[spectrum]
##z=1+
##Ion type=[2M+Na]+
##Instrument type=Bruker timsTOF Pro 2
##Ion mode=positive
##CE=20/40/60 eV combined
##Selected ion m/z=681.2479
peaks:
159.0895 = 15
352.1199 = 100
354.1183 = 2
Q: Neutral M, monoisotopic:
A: 329.1295
Q: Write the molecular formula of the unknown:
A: C18H20ClN3O
Q: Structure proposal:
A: Cc1ccc(CN(C)C(=O)NC2CCc3c(Cl)cccc32)nc1
Q: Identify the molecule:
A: 3-(4-chloro-2,3-dihydro-1H-inden-1-yl)-1-methyl-1-[(5-methylpyridin-2-yl)methyl]urea
